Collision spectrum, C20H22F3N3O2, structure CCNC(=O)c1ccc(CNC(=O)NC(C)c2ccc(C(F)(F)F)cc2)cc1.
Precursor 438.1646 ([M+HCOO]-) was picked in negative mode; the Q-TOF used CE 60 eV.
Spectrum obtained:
m/z 92.0500: 19 | m/z 119.0616: 7 | m/z 145.0271: 100 | m/z 148.0767: 24 | m/z 168.0644: 14
CCS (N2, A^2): 206.4
